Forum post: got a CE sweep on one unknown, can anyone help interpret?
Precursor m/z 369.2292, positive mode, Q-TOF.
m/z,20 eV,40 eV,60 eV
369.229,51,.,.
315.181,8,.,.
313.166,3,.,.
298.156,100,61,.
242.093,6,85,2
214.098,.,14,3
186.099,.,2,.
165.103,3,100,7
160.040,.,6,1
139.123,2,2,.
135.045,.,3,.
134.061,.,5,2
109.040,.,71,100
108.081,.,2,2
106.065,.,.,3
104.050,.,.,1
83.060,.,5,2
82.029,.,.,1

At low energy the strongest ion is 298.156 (C17H20N3O2+), but at high energy 109.040 (C5H5N2O+) outgrows it.
What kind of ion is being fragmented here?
[M+H]+
Write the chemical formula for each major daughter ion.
298.156 C17H20N3O2+; 242.093 C13H12N3O2+; 214.098 C12H12N3O+; 165.103 C9H13N2O+; 109.040 C5H5N2O+
Molecular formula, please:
C21H28N4O2
Please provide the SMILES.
CCC(C)n1ncc(C(=O)Nc2cc(C(=O)NCC3CC3)ccc2C)c1C
Name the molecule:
1-(butan-2-yl)-N-{5-[(cyclopropylmethyl)carbamoyl]-2-methylphenyl}-5-methyl-1H-pyrazole-4-carboxamide
